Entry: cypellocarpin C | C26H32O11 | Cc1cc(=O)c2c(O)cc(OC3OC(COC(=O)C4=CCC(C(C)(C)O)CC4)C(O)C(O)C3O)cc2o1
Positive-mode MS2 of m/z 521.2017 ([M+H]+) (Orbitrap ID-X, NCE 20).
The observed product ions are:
149.096 Th, 37 [C10H13O+]; 167.107 Th, 10 [C10H15O2+]; 193.050 Th, 100 [C10H9O4+]; 293.139 Th, 9 [C16H21O5+]; 311.150 Th, 15 [C16H23O6+]; 503.192 Th, 6 [C26H31O10+]
